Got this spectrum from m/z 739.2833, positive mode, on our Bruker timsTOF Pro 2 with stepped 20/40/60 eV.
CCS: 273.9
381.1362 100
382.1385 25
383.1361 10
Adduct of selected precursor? [2M+Na]+. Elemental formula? C18H22N4O2S.
